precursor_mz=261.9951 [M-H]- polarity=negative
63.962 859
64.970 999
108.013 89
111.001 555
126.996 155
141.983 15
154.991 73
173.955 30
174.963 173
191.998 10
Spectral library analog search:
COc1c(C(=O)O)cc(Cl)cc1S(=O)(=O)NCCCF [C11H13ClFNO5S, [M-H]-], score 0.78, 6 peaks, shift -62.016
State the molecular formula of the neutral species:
C9H10ClNO4S
Major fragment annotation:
174.963 C6H4ClO2S-; 154.991 C7H4ClO2-; 126.996 C6H4ClO-; 111.001 C6H4Cl-; 108.013 C2H6NO2S-; 64.970 HO2S-; 63.962 O2S-
Candidate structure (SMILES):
CN(C)S(=O)(=O)c1ccc(C(=O)O)cc1Cl
Name:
3-Chloro-4-(dimethylsulfamoyl)benzoic acid
Instrument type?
Orbitrap ID-X
Energy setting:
NCE 60%
